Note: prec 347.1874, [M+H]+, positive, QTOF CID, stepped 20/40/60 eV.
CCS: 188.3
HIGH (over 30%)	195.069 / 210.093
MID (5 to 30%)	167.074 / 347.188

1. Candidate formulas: C21H22N4O (+2.2 ppm), C12H29Cl2FN6 (-3.9 ppm), C18H32ClO2P (-7.9 ppm), C14H27N4O4P (+9.0 ppm); 45 CHNOPSFCl formulas within 10 ppm
2. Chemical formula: C21H22N4O
3. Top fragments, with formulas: 210.093 C14H12NO+, 167.074 C12H9N+
4. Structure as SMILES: CN(c1ccccc1)c1ccccc1C(=O)NC1CCc2[nH]ncc2C1
